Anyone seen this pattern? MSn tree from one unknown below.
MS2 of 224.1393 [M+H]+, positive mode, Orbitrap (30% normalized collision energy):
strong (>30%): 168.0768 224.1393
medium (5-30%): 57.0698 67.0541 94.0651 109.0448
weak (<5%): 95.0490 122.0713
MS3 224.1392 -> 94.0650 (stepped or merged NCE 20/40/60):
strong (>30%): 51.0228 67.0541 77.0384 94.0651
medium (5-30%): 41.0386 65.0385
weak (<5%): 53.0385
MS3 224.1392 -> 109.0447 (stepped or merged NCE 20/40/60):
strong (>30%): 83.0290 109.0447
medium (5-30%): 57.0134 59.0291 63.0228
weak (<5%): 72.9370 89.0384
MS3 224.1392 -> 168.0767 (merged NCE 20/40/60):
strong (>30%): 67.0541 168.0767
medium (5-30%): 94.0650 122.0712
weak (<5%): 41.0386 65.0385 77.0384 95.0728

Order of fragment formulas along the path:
C11H18N3O2+ -(C4H8)-> C7H10N3O2+
1. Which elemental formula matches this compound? C11H17N3O2
2. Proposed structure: CC(C)Cn1nnc2c1CC(C(=O)O)CC2
